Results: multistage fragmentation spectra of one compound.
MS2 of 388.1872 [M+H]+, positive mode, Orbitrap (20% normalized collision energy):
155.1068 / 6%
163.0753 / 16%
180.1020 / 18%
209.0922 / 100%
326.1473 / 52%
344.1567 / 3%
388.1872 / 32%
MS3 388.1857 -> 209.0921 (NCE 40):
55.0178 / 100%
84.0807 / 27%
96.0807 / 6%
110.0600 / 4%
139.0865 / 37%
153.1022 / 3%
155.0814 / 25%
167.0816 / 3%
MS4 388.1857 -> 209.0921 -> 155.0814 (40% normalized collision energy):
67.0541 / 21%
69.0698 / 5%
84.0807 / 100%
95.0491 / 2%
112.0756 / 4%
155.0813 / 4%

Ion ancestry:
C20H26N3O5+ -(C10H13NO2)-> C10H13N2O3+ -(C3H2O)-> C7H11N2O2+
Anyone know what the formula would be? C20H25N3O5
Connectivity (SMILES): O=C(CCN1C(=O)NC2(CCCC2)C1=O)NCCc1ccc2c(c1)OCCO2
